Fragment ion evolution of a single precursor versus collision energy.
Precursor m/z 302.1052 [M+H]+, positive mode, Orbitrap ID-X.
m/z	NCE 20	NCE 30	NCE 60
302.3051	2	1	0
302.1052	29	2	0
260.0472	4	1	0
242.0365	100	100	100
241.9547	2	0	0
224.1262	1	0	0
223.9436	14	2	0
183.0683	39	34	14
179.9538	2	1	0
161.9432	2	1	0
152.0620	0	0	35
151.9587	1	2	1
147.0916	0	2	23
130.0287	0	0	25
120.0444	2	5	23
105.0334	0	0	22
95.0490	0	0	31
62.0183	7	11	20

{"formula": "C16H16ClN3O", "smiles": "CN1C(=O)c2ccccc2NC(c2ccccc2Cl)N1C"}
